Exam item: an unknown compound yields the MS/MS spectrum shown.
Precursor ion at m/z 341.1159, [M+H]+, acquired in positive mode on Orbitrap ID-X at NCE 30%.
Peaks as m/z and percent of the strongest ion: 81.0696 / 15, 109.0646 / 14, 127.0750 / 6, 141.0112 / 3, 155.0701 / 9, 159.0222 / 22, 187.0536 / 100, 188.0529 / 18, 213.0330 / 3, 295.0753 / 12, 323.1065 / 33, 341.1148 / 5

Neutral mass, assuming [M+H]+: 341.1159 - 1.0073 = 340.1086 Da.
Formula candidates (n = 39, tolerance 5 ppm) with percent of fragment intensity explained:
C13H22FO7P -0.3 ppm, 92%
C14H22ClFO6 -0.8 ppm, 92%
C13H22F2N2O2S2 -1.3 ppm, 92%
C15H20N2O5S -2.0 ppm, 100%
Selected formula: C15H20N2O5S (error -2.0 ppm, RDBE 7).
Fragment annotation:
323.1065 C15H19N2O4S+, loss of water (H2O)
295.0753 C13H15N2O4S+, loss of ethanol (C2H6O)
187.0536 C7H11N2O2S+, loss of C8H10O3
159.0222 C5H7N2O2S+, loss of C10H14O3
155.0701 C8H11O3+, loss of C7H10N2O2S
109.0646 C7H9O+, loss of C8H12N2O4S
81.0696 C6H9+, loss of C9H12N2O5S
Annotation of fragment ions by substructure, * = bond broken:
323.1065 *C(=O)C1CCCCC1C(=O)Nc1nc(C)c(C(=O)OCC)s1
295.0753 *C(=O)c1sc(NC(=O)C2CCCCC2C(=O)O)nc1C
187.0536 *Nc1nc(C)c(C(=O)OCC)s1
159.0222 *Nc1nc(C)c(C(=O)O*)s1
The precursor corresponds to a C15H20N2O5S species with structure CCOC(=O)c1sc(NC(=O)C2CCCCC2C(=O)O)nc1C.
